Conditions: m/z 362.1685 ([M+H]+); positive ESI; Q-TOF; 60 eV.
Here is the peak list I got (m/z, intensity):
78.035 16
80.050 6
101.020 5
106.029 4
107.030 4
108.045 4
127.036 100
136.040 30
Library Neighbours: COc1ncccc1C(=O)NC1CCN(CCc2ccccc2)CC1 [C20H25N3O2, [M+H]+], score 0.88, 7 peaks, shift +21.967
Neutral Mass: 361.1602
Candidate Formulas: C19H21F2N3O2 (+2.9 ppm), C16H28ClN3O2S (+5.9 ppm), C12H18F3N9O (+7.2 ppm), C11H29Cl2N7S (+8.3 ppm), C9H25F2N9S2 (-8.4 ppm); 66 CHNOPSFCl formulas within 10 ppm
Formula: C19H21F2N3O2
Fragments: 136.040 C7H6NO2+; 127.036 C7H5F2+; 108.045 C6H6NO+
Smiles: COc1ncccc1C(=O)NC1CCN(Cc2ccc(F)c(F)c2)CC1
